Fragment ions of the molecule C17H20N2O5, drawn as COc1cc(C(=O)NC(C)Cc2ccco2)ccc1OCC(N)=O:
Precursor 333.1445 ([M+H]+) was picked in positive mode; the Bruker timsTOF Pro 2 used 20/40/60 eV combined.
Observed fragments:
strong (>30%): 208.0611 151.0396 109.0652 81.0699
medium (5-30%): 225.0877 180.0656 137.0603 123.0442 122.0366 108.0208 81.0335 79.0542 77.0386
weak (<5%): 168.0657 150.0558 148.0399
Collision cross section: 181.6
